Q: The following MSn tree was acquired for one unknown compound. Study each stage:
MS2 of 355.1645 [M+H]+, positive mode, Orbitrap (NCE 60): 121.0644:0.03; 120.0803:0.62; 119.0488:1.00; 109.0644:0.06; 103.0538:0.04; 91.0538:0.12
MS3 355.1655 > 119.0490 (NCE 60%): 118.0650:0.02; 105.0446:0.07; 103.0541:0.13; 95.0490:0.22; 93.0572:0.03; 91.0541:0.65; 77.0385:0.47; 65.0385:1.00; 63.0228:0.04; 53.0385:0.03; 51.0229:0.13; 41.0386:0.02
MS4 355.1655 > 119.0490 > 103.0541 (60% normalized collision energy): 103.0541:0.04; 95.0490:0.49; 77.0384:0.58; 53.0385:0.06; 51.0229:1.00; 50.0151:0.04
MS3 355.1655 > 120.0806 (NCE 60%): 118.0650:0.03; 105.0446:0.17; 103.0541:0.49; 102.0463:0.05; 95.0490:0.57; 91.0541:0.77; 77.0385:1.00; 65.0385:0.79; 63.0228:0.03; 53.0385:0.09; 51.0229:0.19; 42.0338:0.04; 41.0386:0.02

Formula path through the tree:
C20H23N2O4+ -(C12H16N2O3)-> C8H7O+ -(O)-> C8H7+
C20H23N2O4+ -(C12H13NO4)-> C8H10N+
Formula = C20H22N2O4
Smiles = c1(CC(NC(=O)CNC(=O)c2ccc(C)cc2)C(=O)OC)ccccc1
